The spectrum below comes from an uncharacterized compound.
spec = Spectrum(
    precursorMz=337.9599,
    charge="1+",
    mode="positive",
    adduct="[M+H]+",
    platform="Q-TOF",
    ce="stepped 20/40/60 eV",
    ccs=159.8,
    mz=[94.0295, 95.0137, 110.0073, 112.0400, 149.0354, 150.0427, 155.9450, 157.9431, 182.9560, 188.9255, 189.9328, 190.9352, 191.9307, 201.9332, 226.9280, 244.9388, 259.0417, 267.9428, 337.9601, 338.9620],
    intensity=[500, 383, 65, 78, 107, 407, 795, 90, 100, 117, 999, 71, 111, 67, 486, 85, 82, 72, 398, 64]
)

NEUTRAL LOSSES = Br (a bromine radical) to 259.0417
FORMULA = C12H8BrN3O2S
SMILES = Brc1cccnc1SCc1noc(-c2ccco2)n1
